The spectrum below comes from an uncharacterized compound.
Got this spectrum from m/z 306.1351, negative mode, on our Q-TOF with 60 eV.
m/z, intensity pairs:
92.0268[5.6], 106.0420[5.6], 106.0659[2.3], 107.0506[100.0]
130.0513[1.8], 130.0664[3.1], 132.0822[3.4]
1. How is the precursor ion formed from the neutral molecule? [M-H]-
2. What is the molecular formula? C16H21NO5
3. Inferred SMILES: CCC(Oc1cccc(C)c1)C(=O)N1CCOC(C(=O)O)C1
